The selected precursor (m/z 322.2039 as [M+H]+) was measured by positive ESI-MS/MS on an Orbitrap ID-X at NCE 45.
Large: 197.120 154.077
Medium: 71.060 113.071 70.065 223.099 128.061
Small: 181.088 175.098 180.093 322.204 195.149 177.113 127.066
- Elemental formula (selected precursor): C16H25FN5O+
- Annotated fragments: 223.099 C10H12FN4O+; 197.120 C9H14FN4+; 181.088 C8H10FN4+; 154.077 C7H9FN3+; 128.061 C5H7FN3+; 113.071 C5H9N2O+; 71.060 C3H7N2+; 70.065 C4H8N+
- Neutral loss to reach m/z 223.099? C6H13N
- Predicted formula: C16H24FN5O
- Which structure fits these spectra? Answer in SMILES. Cc1ncnc(N2CCN(C(=O)NC3CCCCC3)CC2)c1F
- Proper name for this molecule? N-Cyclohexyl-4-(5-fluoro-6-methylpyrimidin-4-yl)piperazine-1-carboxamide
